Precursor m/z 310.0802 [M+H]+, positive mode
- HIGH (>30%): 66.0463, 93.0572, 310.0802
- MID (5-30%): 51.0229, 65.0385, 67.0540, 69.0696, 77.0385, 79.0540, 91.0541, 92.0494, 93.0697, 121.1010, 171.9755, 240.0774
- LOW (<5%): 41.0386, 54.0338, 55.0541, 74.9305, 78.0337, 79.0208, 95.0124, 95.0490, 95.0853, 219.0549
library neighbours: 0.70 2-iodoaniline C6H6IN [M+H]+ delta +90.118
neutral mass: 309.0728
formula: C15H20BrNO
rdbe: 6
smiles: O=C(CCC1CCCCC1)Nc1cccc(Br)c1
instrument: Orbitrap ID-X, MSn scans merged into one pseudo-MS2
collision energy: merged NCE 20/40/45/60
